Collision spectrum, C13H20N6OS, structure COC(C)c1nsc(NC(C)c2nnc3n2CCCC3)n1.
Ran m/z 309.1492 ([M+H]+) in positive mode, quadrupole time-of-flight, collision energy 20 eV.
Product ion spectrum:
strong (>30%): 124.087 150.103 277.123 309.149
medium (5-30%): 154.044 186.070
weak (<5%): 182.075
Collision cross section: 168.6
